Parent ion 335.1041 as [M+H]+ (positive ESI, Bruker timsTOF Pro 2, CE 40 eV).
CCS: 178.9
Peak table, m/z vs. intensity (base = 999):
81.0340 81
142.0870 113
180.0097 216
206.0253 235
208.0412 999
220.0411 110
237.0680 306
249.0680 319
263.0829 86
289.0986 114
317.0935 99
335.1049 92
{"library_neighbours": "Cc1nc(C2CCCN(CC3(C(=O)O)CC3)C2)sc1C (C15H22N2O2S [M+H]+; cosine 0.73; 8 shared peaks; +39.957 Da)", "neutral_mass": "334.0963", "formula": "C14H17F3N2O2S", "smiles": "O=C(O)C1CC1CN1CCCC(c2nc(C(F)(F)F)cs2)C1"}
